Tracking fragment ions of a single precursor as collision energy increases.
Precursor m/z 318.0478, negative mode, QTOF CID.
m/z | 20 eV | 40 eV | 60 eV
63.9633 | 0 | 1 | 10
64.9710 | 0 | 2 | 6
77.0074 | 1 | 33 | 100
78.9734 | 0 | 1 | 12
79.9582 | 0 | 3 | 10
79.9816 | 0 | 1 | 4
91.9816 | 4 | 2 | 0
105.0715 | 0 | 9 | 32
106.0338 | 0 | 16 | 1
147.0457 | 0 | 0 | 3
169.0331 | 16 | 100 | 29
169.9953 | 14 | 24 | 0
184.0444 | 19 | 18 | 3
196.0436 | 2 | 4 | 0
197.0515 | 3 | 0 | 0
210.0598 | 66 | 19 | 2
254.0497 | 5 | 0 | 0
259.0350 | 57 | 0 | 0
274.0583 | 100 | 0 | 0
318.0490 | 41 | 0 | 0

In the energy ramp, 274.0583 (C11H16NO3S2-) starts as the base peak and 77.0074 (C2H5OS-) ends as it.
Adduct	[M-H]-
Fragments	274.0583 C11H16NO3S2-; 259.0350 C10H13NO3S2-; 210.0598 C10H12NO2S-; 184.0444 C8H10NO2S-; 169.9953 C3H8NO3S2-; 169.0331 C8H9O2S-; 106.0338 C3H8NOS-; 105.0715 C8H9-
Formula	C12H17NO5S2
Smiles	Cc1ccc(S(=O)(=O)NCCS(C)=O)c(C)c1C(=O)O
